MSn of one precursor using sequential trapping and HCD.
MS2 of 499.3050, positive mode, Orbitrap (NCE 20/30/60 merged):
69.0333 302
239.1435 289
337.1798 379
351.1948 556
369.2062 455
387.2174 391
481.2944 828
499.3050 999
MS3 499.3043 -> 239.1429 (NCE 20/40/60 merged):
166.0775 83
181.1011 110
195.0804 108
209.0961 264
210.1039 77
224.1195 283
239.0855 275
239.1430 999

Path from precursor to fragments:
C30H43O6+ -(C13H24O5)-> C17H19O+
Question: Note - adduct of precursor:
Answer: [M+H-H2O]+
Question: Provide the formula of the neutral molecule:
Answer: C30H44O7
Question: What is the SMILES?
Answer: CC(CC(=O)CC(C)C1CC(=O)C2(C)C3=C(C(=O)CC12C)C1(C)CCC(O)C(C)(C)C1CC3O)C(=O)O
Question: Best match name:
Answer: Ganoderic acid B
Question: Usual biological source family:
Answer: Ganodermataceae
